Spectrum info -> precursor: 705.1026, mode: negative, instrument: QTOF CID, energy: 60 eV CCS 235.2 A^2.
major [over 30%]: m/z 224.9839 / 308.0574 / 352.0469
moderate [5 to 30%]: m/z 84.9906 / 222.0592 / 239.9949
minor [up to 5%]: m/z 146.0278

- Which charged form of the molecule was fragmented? [2M-H]-
- Neutral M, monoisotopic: 353.0545
- Molecular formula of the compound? C13H14F3NO5S
- Structure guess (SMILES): FC(F)(F)Oc1cccc(S(=O)(=O)N2CCC(C(=O)O)CC2)c1
